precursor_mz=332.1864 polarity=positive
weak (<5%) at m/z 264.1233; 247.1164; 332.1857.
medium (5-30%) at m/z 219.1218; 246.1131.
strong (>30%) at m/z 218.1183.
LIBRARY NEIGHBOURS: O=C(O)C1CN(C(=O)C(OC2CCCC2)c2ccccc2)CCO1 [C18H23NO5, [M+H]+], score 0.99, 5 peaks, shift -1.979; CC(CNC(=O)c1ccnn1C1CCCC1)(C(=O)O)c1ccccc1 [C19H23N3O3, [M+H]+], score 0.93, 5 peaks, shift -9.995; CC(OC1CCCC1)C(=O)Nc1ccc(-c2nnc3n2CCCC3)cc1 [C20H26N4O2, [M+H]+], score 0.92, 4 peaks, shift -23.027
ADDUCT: [M+H]+
FORMULA: C19H25NO4
SMILES: O=C(O)C1CCCN(C(=O)C(OC2CCCC2)c2ccccc2)C1
INSTRUMENT: Bruker timsTOF Pro 2
COLLISION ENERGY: 20 eV
CCS: 178.3
